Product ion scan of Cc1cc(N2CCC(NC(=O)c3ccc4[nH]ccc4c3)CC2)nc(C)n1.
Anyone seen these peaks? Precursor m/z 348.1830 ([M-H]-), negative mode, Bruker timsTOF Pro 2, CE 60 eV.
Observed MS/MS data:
strong (>30%): 116.050
medium (5-30%): 141.045 115.042
weak (<5%): 159.053
Ion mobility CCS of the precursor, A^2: 203.9
